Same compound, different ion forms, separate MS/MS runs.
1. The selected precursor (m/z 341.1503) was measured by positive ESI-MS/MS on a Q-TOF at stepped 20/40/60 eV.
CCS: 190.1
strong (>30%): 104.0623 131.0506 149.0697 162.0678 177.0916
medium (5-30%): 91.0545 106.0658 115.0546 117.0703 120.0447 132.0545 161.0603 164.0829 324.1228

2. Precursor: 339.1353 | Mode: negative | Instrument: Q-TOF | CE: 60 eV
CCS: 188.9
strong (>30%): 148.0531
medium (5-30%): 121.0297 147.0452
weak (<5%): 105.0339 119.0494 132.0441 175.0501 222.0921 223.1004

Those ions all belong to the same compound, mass 340.1430 from 341.1503 as [M+H]+, 340.1426 from 339.1353 as [M-H]-.
Formula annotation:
C19H20N2O4
Give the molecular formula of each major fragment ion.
from the [M-H]- precursor, 223.1004 C15H13NO-, 148.0531 C9H8O2-, 147.0452 C9H7O2-, 121.0297 C7H5O2-
Canonical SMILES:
C=CCc1ccc(OCC(=O)Nc2cccc(C(N)=O)c2)c(OC)c1
